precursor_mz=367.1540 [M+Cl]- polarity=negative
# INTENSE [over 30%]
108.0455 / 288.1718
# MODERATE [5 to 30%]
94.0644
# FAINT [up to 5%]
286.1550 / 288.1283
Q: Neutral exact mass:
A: 332.1848
Q: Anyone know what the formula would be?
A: C17H24N4O3
Q: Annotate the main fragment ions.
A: 288.1718 C16H22N3O2-; 286.1550 C16H20N3O2-; 108.0455 C6H6NO-; 94.0644 C6H8N-
Q: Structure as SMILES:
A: O=C(NCc1cn(C2CC2)c(=O)[nH]c1=O)C12CCCCC1NCC2
Q: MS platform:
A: Bruker timsTOF Pro 2
Q: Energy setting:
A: 40 eV
Q: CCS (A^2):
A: 187.1
